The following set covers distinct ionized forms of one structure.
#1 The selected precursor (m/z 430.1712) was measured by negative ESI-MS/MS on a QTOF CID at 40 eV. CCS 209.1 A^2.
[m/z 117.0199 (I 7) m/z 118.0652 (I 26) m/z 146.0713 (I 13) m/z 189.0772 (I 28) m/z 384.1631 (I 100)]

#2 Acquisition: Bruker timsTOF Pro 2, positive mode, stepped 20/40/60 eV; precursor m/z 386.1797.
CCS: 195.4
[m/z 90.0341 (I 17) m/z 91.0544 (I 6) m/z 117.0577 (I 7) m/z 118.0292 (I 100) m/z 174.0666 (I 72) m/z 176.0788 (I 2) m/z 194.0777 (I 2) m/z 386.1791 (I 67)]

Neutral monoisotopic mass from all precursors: 385.1730 from 430.1712 as [M+HCOO]-, 385.1724 from 386.1797 as [M+H]+.
formula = C20H21F2N5O
fragments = from the [M+H]+ precursor, 174.0666 C9H8N3O+, 90.0341 C6H4N+
smiles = CCn1nnc2cc(C(=O)NCC3CCN(c4ccc(F)c(F)c4)C3)ccc21
